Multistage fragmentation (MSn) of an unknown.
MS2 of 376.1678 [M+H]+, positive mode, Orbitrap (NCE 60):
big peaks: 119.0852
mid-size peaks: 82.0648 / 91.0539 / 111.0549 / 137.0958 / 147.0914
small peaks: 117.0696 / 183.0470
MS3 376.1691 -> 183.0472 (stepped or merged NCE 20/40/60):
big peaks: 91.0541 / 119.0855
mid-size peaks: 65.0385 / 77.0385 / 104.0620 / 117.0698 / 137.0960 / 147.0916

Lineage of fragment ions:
C19H26N3O3S+ -(C10H15N3O)-> C9H11O2S+
{"formula": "C19H25N3O3S", "smiles": "C1CN(S(=O)(=O)c2c(C)cc(C)cc2C)CCC1Oc1ncc(C)cn1"}
